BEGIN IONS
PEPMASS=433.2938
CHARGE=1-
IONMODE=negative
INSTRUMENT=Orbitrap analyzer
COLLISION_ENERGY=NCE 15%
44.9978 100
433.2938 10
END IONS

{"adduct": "[M+HCOO]-", "formula": "C21H36N6O", "smiles": "CN(C)CCN1CCC(NC(=O)NCC2CCN(c3ccncc3)CC2)CC1"}
